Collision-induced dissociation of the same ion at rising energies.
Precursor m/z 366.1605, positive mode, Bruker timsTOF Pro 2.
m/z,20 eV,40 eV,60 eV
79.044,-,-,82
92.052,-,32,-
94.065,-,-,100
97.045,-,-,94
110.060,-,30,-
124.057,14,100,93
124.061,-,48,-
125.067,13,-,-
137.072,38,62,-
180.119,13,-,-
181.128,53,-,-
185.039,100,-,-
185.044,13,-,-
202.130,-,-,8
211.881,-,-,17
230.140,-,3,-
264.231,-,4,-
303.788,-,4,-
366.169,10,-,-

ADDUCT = [M+H-CH3OH]+
FRAGMENTS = 181.128 C11H16FN+, 180.119 C11H15FN+, 124.061 C6H8N2O+, 124.057 C7H7FN+, 110.060 C6H8NO+, 97.045 C6H6F+, 94.065 C6H8N+
FORMULA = C22H24FN3O3
SMILES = Cc1ccc(C(N)=O)cc1NC(=O)C1CCCN(C(=O)Cc2ccc(F)cc2)C1
